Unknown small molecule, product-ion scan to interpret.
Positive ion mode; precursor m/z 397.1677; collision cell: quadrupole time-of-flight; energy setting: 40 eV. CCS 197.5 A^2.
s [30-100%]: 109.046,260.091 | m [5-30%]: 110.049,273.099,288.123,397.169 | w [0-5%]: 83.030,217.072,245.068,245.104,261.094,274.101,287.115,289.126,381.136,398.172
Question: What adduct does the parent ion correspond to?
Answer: [M+H]+
Question: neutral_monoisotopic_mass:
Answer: 396.1598
Question: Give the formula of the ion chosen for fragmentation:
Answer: C21H22FN4O3+
Question: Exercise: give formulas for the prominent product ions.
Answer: 273.099 C13H13N4O3+; 260.091 C12H12N4O3+; 109.046 C7H6F+
Question: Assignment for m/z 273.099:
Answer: C13H13N4O3+
Question: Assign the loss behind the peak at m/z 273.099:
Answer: C8H9F
Question: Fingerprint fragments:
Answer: 109.046 = fluorobenzyl
Question: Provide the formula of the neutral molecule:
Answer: C21H21FN4O3
Question: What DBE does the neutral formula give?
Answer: 13
Question: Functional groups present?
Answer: methoxy; benzene ring; pyrimidine; aryl fluoride
Question: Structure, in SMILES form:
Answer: O=c1n(Cc2cccc(F)c2)c2cc(OC)c(OC)cc2c2nc(CCC)nn12
